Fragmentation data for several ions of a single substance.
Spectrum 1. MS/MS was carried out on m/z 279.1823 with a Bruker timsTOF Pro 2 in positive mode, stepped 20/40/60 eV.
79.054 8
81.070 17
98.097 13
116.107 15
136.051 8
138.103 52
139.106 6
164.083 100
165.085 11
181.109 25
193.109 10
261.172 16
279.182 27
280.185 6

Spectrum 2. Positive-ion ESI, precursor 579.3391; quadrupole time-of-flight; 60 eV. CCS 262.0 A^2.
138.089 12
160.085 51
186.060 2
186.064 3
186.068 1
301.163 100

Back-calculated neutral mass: 278.1750 from 279.1823 as [M+H]+; 278.1749 from 579.3391 as [2M+Na]+.
Formula: C14H22N4O2
Fragments: from the [M+H]+ precursor, 261.172 C14H21N4O+, 181.109 C8H13N4O+, 164.083 C8H10N3O+, 138.103 C7H12N3+, 81.070 C6H9+
Smiles: C1CCC(O)C1CNC(=O)Nc1cc(C2CC2)n(C)n1
